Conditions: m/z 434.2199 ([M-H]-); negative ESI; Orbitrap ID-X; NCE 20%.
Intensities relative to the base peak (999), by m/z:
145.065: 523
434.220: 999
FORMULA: C24H29N5O3
SMILES: CCc1ccc2occ(C(=O)NC3CCCN(c4cc(N5CCOCC5)ncn4)C3)c2c1
